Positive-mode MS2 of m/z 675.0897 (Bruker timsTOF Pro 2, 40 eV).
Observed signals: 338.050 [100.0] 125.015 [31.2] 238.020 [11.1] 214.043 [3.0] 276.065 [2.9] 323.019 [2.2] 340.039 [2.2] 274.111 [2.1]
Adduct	[2M+H]+
Formula	C13H12ClN5O2S
Precursor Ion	C26H25Cl2N10O4S2+
Fragments	125.015 C7H6Cl+
Smiles	CS(=O)c1nncn1Cc1nc(Cc2cccc(Cl)c2)no1
